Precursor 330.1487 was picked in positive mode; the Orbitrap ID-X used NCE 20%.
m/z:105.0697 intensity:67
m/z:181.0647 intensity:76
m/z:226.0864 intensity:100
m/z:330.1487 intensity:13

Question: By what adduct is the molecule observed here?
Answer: [M+H]+
Question: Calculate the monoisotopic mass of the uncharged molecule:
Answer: 329.1416
Question: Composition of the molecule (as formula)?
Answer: C22H19NO2
Question: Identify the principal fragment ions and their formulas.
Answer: 226.0864 C14H12NO2+; 181.0647 C13H9O+; 105.0697 C8H9+
Question: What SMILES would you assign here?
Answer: CC(NC(=O)C1c2ccccc2Oc2ccccc21)c1ccccc1
Question: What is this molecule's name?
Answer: N-(1-phenylethyl)-9H-xanthene-9-carboxamide
